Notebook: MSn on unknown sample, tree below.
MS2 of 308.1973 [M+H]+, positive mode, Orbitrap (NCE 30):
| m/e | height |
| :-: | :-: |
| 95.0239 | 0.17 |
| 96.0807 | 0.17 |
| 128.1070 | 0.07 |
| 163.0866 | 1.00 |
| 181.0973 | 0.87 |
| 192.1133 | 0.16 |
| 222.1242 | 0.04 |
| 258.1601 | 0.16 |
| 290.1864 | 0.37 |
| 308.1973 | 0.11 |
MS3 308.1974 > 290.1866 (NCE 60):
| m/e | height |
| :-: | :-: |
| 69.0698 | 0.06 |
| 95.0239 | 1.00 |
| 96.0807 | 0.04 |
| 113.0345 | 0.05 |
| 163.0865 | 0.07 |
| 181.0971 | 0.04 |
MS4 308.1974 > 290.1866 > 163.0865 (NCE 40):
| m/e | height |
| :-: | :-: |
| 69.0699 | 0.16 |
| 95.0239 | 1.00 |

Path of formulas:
C16H26N3O3+ -(H2O)-> C16H24N3O2+ -(C7H13NO)-> C9H11N2O+
formula: C16H25N3O3
smiles: C(OC)C1(O)CCN(C(=O)c2ccn(C3CCCC3)n2)CC1
name: 1-(1-cyclopentyl-1H-pyrazole-3-carbonyl)-4-(methoxymethyl)piperidin-4-ol
